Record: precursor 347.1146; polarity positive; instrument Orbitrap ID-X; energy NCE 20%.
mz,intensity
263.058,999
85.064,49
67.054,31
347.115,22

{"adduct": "[M+H]+", "formula": "C18H19ClN2O3", "smiles": "Cc1ccc(Cl)cc1NC(=O)c1ccc(OC2CCOCC2)nc1"}
